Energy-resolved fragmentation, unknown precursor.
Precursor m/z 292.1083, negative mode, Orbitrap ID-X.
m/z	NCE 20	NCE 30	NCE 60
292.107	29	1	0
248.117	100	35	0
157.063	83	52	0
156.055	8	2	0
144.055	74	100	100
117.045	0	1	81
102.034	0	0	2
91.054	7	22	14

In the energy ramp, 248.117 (C16H14N3-) starts as the base peak and 144.055 (C8H6N3-) ends as it.
adduct	[M-H]-
fragments	248.117 C16H14N3-; 157.063 C9H7N3-; 144.055 C8H6N3-; 91.054 C7H7-
formula	C17H15N3O2
smiles	C(=O)(O)C(Cc1ccccc1)Nc1ncnc2ccccc12
